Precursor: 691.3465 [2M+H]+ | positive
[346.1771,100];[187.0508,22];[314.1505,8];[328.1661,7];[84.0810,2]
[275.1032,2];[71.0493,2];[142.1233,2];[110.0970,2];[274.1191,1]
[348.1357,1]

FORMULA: C18H23N3O4
PRECURSOR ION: C36H47N6O8+
GROUPS: amide; methoxy; benzene ring; morpholine
SMILES: COCC1CN(C(=O)c2cccc(-c3nnc(C)o3)c2)CC(C)(C)O1
INSTRUMENT: Bruker timsTOF Pro 2
COLLISION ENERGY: 20/40/60 eV combined
CCS: 265.9
